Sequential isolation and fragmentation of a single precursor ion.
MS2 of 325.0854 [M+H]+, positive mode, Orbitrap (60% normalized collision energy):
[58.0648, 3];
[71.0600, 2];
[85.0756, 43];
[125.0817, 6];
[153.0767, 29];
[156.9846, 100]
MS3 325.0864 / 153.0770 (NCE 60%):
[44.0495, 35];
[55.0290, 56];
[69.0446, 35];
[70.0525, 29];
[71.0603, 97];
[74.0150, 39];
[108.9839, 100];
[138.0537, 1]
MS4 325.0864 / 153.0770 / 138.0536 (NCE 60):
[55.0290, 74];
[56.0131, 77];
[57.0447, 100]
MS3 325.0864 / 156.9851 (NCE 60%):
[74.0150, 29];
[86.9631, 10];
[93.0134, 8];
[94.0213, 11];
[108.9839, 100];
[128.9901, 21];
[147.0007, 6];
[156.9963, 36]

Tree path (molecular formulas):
C14H15ClFN4O2+, minus C8H6ClFO gives C6H9N4O+, minus CH3 gives C5H6N4O+
C14H15ClFN4O2+, minus C7H12N4O gives C7H3ClFO+
State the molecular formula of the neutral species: C14H14ClFN4O2. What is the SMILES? COc1ncc(NC(=O)c2ccc(F)cc2Cl)c(N(C)C)n1.
